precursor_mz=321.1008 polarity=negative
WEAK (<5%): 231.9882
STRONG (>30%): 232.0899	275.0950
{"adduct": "[M+HCOO]-", "candidate_formulas": "C13H13FN4O2 (+1.2 ppm), C10H14F2N4O3 (-2.9 ppm), C12H18ClFN2O2 (-5.4 ppm); 27 CHNOPSFCl formulas within 10 ppm", "formula": "C13H13FN4O2", "fragments": "275.0950 C13H12FN4O2-, 232.0899 C12H11FN3O-", "smiles": "Cn1cc(C(=O)NC(C(N)=O)c2ccc(F)cc2)cn1", "name": "2-(4-fluorophenyl)-2-[(1-methyl-1H-pyrazol-4-yl)formamido]acetamide", "instrument": "Bruker timsTOF Pro 2", "collision_energy": "20/40 eV combined", "ccs": "172.8"}
